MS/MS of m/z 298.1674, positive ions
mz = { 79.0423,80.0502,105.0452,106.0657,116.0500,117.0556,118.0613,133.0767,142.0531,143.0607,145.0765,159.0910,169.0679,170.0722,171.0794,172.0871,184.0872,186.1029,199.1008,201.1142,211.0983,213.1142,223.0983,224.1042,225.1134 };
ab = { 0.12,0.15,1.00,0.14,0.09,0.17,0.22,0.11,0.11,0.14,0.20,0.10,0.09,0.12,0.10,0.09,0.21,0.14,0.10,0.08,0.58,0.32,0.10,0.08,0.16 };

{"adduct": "[M+H]+", "formula": "C16H19N5O", "groups": "lactam, pyridine, piperazine, pyrimidine", "smiles": "Cc1nc(-c2ccncc2)nc(N2CCN(C)C(=O)C2)c1C", "instrument": "Bruker timsTOF Pro 2", "collision_energy": "60 eV"}
